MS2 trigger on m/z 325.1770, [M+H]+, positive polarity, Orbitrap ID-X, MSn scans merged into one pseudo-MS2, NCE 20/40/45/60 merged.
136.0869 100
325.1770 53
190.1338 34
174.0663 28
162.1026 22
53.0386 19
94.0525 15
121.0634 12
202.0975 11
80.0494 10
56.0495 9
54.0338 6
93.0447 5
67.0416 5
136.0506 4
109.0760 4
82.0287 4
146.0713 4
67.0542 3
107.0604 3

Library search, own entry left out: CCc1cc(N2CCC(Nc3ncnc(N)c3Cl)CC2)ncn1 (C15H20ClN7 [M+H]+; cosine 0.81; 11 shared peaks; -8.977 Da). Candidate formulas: C9H21F5N6O (+0.1 ppm), C17H20N6O (-0.4 ppm), C15H30FO2PS (+2.8 ppm); 19 CHNOPSFCl formulas within 5 ppm. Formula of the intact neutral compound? C17H20N6O. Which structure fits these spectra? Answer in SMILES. c1(CC)cc(N2CCC(n3c(=O)[nH]c4cccnc43)CC2)ncn1. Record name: 3-[1-(6-ethylpyrimidin-4-yl)piperidin-4-yl]-1H,2H,3H-imidazo[4,5-b]pyridin-2-one.
